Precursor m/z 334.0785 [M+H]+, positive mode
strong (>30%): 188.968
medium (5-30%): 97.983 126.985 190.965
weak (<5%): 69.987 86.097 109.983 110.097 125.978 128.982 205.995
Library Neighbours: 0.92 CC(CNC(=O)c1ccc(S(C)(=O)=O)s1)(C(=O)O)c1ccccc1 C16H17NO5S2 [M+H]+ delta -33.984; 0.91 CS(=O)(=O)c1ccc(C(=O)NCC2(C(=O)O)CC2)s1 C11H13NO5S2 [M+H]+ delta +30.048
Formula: C13H19NO5S2
Fragments: 188.968 C6H5O3S2+, 86.097 C5H12N+
Smiles: c1(S(C)(=O)=O)ccc(C(=O)N(CCC(=O)O)CC(C)C)s1
Instrument: Bruker timsTOF Pro 2
Collision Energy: 40 eV
Ccs: 176.7
